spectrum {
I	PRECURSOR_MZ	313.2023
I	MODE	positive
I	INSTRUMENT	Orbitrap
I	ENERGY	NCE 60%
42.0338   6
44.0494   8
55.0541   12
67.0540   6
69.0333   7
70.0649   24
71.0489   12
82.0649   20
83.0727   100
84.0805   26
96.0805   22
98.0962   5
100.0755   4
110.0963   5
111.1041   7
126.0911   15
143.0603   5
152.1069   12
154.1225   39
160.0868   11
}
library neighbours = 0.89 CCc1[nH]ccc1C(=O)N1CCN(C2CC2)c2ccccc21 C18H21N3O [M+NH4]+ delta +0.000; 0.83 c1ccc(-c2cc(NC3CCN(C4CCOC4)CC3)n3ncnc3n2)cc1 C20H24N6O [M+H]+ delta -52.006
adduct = [M+H]+
formula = C18H24N4O
precursor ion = C18H25N4O+
groups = tertiary amine, benzene ring, piperidine, pyrimidine
smiles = Cc1ccc2ncnc(NC3CCN(C4CCOC4)CC3)c2c1
